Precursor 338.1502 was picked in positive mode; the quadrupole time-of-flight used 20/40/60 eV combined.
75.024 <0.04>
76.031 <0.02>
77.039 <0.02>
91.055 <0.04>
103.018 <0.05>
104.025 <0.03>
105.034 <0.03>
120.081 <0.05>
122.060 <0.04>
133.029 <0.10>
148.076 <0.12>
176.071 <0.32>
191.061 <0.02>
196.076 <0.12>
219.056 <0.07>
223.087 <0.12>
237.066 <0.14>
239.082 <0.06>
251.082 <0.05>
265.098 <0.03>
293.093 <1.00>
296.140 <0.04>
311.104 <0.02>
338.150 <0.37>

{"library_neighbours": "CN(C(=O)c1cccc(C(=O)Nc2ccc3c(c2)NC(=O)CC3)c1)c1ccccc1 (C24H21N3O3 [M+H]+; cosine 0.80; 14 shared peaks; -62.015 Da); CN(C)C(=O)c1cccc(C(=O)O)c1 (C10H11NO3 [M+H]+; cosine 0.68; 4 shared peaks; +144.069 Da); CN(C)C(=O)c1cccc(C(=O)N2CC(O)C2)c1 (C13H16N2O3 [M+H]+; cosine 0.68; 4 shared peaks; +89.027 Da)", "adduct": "[M+H]+", "formula": "C19H19N3O3", "precursor_ion": "C19H20N3O3+", "smiles": "CN(C)C(=O)c1cccc(C(=O)Nc2ccc3c(c2)NC(=O)CC3)c1", "name": "N1,N1-dimethyl-N3-(2-oxo-1,2,3,4-tetrahydroquinolin-7-yl)benzene-1,3-dicarboxamide"}
